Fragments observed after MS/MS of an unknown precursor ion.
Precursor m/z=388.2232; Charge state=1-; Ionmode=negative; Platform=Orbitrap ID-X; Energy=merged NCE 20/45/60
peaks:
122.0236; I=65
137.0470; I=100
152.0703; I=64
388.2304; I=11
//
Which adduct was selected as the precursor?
[M-H]-
Anyone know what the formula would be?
C21H31N3O4
SMILES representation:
C(=O)(Nc1cccc(OC)c1OC)NC1CC2CCC(C1)N2C1CCOCC1
